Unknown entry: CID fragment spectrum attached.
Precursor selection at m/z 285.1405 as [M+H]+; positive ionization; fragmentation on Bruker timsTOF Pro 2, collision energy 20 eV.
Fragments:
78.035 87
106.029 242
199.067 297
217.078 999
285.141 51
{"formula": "C17H17FN2O", "smiles": "c1ccc(F)c(N(C(=O)c2ccccn2)C2CCCC2)c1"}
